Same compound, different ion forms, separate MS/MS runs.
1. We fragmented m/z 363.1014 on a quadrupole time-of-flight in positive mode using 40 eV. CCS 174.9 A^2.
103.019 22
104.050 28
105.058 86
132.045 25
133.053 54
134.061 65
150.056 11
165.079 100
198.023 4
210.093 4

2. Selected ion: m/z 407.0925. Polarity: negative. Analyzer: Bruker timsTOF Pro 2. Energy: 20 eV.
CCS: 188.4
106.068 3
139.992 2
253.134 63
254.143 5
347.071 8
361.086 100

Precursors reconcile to 362.0941 from 363.1014 as [M+H]+, 362.0943 from 407.0925 as [M+HCOO]-.
FORMULA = C17H18N2O5S
FRAGMENTS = from the [M+HCOO]- precursor, 361.086 C17H17N2O5S-, 347.071 C16H15N2O5S-
SMILES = CNC(=O)c1ccc(S(=O)(=O)N(C)c2ccccc2C(=O)OC)cc1
